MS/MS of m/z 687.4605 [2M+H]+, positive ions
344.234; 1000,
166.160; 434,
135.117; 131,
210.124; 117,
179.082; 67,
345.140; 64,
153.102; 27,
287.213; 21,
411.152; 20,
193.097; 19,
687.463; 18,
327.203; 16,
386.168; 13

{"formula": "C20H29N3O2", "smiles": "CCc1c(C(=O)N(C)C2C3CC4CC(C3)CC2C4)[nH]c(C)c1C(N)=O", "instrument": "Bruker timsTOF Pro 2", "collision_energy": "20/40/60 eV combined", "ccs": "261.0"}
